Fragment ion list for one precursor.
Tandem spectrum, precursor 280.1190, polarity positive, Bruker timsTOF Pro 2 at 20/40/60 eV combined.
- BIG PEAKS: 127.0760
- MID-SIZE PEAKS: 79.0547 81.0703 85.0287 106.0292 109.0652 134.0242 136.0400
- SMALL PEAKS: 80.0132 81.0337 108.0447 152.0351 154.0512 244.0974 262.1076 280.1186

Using [M+H]+, the arithmetic 280.1190 - 1.0073 gives 279.1117 Da for M.
Accurate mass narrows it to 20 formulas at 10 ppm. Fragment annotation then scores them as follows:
C14H17NO5 +3.8 ppm, 99%
C12H14FN5O2 -5.1 ppm, 95%
C13H18N3O2P -7.0 ppm, 94%
Selected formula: C14H17NO5 (error +3.8 ppm, RDBE 7).
Formulas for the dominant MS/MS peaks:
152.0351 C7H6NO3+, loss of C7H12O2
136.0400 C7H6NO2+, loss of C7H12O3
134.0242 C7H4NO2+, loss of C7H14O3
127.0760 C7H11O2+, loss of C7H7NO3
109.0652 C7H9O+, loss of C7H9NO4
106.0292 C6H4NO+, loss of C8H14O4
85.0287 C4H5O2+, loss of C10H13NO3
81.0703 C6H9+, loss of C8H9NO5
79.0547 C6H7+, loss of C8H11NO5
Pieces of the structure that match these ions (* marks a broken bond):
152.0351 *Nc1ccc(O)c(C(=O)O)c1
127.0760 *C(=O)CCC1CCCO1
106.0292 *Nc1ccc(O)c(*)c1
The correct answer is 2-hydroxy-5-[3-(oxolan-2-yl)propanamido]benzoic acid, C14H17NO5, SMILES O=C(CCC1CCCO1)Nc1ccc(O)c(C(=O)O)c1.
